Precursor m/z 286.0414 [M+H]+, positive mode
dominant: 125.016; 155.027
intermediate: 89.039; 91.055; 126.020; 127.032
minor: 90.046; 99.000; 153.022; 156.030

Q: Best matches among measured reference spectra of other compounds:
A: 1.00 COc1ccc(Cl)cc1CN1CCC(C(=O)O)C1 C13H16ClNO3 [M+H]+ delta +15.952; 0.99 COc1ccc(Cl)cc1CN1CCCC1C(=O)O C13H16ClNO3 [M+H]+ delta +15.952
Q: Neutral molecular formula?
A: C11H12ClN3O2S
Q: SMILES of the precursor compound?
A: c1ccc(Cl)c(Cn2cnnc2S(C)=O)c1OC
Q: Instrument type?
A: Bruker timsTOF Pro 2
Q: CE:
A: 40 eV
Q: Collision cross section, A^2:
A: 160.2
